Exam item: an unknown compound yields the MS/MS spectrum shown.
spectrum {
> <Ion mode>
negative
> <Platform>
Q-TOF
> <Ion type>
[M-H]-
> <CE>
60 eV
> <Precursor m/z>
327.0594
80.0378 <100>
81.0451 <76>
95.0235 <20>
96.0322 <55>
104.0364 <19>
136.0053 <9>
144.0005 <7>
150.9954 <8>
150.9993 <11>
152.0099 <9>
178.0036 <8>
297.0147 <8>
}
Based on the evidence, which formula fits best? C12H16N4O3S2
Output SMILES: Cc1ncc(S(=O)(=O)Nc2cccc(N=S(C)(C)=O)c2)[nH]1
